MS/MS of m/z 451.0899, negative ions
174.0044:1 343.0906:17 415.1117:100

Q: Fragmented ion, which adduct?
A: [M+Cl]-
Q: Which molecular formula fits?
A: C21H21FN2O4S
Q: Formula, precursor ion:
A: C21H21ClFN2O4S-
Q: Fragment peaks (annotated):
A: 415.1117 C21H20FN2O4S-
Q: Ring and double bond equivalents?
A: 12
Q: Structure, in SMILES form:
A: O=C(O)CCn1c2c(c3ccccc31)CC(NS(=O)(=O)c1ccc(F)cc1)CC2
Q: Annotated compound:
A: Ramatroban
Q: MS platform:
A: Orbitrap ID-X
Q: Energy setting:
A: 20% (normalized)
